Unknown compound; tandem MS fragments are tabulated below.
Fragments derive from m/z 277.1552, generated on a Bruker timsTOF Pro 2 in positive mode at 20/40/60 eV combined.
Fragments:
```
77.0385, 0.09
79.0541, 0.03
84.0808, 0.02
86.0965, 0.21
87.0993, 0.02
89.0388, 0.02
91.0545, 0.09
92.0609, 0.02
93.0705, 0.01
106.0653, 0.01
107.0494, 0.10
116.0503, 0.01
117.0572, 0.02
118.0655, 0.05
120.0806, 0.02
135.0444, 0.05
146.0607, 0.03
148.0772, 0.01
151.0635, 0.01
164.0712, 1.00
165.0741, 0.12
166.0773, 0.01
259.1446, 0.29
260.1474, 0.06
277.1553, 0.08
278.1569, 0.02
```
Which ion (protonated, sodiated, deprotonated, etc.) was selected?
[M+H]+
MolecularFormula:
C15H20N2O3
SMILES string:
COc1cccc(C2(NC(=O)CCNC(C)=O)CC2)c1
Known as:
3-acetamido-N-[1-(3-methoxyphenyl)cyclopropyl]propanamide
